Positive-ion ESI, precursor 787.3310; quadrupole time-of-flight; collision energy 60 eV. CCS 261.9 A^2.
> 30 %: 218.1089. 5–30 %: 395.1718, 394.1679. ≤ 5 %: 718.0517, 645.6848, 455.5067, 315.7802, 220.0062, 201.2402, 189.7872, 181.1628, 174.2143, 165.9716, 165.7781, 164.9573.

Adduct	[2M+H]+
Formula	C21H20FN5O2
Fragments	394.1679 C21H21FN5O2+; 218.1089 C12H13FN3+
Smiles	COc1ccc(-c2noc(C(C)Nc3cnn(-c4ccccc4F)c3C)n2)cc1
